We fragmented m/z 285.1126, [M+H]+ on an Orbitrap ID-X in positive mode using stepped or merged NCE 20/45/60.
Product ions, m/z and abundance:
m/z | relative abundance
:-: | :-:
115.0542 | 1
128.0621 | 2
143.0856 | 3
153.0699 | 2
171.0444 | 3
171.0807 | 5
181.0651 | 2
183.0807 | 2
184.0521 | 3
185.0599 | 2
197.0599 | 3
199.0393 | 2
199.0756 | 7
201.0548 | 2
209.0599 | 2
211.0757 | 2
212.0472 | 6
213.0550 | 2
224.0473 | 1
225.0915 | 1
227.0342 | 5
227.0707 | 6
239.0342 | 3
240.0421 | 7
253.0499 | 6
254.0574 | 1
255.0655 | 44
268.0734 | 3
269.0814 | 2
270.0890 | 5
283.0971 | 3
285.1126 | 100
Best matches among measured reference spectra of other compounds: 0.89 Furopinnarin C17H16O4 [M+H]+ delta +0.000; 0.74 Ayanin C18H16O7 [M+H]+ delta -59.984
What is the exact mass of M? 284.1049
Which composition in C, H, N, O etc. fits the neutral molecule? C17H16O4
What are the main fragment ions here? 255.0655 C15H11O4+, 240.0421 C14H8O4+, 227.0707 C14H11O3+, 212.0472 C13H8O3+, 199.0756 C13H11O2+
Structure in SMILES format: C=CC(C)(C)c1c2ccoc2c(OC)c2oc(=O)ccc12
Substance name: Benahorin
Reported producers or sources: Ruta pinnata
